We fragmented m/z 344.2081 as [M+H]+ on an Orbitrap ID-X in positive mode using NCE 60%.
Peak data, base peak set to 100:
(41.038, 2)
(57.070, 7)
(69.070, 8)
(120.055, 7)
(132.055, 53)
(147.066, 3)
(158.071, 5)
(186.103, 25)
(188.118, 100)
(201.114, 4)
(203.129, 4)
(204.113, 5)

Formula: C18H25N5O2
Smiles: N(Cc1nc(-c2ccc(N3CCCCC3)nc2)no1)C(=O)C(C)(C)C
